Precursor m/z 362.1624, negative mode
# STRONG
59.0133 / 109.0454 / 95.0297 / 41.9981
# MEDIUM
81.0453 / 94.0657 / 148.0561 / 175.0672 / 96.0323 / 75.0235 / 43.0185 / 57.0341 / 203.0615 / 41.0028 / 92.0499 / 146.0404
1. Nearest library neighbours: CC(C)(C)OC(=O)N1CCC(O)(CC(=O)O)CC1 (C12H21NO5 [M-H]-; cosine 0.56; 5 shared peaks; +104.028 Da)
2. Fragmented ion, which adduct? [M-H]-
3. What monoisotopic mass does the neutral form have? 363.1707
4. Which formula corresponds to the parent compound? C17H22FN5O3
5. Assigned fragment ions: 109.0454 C7H6F-; 95.0297 C6H4F-; 81.0453 C4H5N2-; 59.0133 C2H3O2-; 41.9981 CNO-
6. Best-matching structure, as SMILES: Cc1c(NC(=O)N2CC(C)OC(CO)C2)nnn1Cc1cccc(F)c1
7. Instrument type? Orbitrap ID-X
8. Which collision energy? NCE 60%
